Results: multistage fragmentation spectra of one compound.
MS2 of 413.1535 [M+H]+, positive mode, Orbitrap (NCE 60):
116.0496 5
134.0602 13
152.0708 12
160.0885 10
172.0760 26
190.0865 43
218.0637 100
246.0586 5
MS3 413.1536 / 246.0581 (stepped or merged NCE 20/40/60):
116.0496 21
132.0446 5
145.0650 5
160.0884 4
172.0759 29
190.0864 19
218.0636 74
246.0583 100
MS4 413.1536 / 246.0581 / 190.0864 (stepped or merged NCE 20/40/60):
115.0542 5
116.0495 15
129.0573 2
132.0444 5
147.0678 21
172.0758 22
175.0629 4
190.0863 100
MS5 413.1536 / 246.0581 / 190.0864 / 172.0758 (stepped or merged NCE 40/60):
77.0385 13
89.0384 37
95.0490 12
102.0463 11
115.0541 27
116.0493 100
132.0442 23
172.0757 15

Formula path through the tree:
C22H25N2O4S+, minus C9H13NO2 gives C13H12NO2S+, minus C2S gives C11H12NO2+, minus H2O gives C11H10NO+
{"formula": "C22H24N2O4S", "smiles": "CCOC(=O)c1c(C)[nH]c(C(=O)CSc2cc(C)c3ccc(OC)cc3n2)c1C"}
